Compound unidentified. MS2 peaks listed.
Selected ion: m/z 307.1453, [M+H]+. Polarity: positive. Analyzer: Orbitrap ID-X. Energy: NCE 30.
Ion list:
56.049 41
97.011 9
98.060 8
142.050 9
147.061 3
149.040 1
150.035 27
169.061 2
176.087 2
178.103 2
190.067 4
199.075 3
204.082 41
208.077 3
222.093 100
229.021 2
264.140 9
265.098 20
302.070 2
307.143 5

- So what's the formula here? C16H19FN2O3
- Structure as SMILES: CC1=C(C(=O)OC(C)C)C(c2ccccc2F)NC(=O)N1C
